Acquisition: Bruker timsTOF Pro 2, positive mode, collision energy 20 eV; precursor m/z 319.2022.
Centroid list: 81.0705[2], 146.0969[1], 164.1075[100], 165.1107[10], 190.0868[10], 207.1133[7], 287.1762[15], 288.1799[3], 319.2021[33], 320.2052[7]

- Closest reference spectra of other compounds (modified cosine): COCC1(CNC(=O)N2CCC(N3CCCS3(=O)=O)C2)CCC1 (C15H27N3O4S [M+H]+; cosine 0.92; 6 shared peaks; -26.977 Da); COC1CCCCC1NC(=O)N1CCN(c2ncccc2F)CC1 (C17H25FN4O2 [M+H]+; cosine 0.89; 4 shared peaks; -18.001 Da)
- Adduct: [M+H]+
- Which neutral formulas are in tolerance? C18H26N2O3 (+1.8 ppm), C12H27N6O2P (+5.1 ppm), C13H24F2N6O (-9.6 ppm); 17 CHNOPSFCl formulas within 10 ppm
- Predicted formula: C18H26N2O3
- What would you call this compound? N-(4-methoxycyclohexyl)-2-phenylmorpholine-4-carboxamide
- Structure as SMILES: COC1CCC(NC(=O)N2CCOC(c3ccccc3)C2)CC1
